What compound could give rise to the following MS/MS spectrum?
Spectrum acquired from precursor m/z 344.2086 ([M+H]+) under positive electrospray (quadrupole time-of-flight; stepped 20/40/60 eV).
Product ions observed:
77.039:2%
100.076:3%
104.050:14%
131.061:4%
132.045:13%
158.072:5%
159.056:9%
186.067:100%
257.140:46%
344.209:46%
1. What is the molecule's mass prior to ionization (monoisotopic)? 343.2008
2. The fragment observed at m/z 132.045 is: C8H6NO+
3. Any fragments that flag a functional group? 100.076 = methylene-morpholinium; 77.039 = phenyl
4. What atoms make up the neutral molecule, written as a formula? C18H25N5O2
5. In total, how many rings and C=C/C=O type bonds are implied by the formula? 9
6. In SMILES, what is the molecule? Cc1cc(-n2cncn2)ccc1C(=O)NC(C)CCN1CCOCC1
